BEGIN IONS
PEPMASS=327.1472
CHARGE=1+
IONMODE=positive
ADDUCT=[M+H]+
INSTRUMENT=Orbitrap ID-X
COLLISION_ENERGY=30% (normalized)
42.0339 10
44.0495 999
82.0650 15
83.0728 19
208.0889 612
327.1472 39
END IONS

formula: C16H23ClN2O3
smiles: COC(=O)NCCOC(c1cccc(Cl)c1)C1CCCNC1
